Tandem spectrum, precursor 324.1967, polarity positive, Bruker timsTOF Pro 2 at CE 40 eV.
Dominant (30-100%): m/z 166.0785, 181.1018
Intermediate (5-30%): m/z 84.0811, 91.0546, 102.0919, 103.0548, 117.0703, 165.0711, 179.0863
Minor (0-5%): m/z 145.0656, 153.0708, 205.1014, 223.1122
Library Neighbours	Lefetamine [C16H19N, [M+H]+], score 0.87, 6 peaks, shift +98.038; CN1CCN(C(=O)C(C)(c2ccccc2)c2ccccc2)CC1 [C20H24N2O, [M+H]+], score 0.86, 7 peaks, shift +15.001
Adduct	[M+H]+
Formula	C21H25NO2
Fragments	181.1018 C14H13+; 102.0919 C5H12NO+; 84.0811 C5H10N+
Smiles	O=C(CC(Cc1ccccc1)c1ccccc1)N1CCC(O)CC1
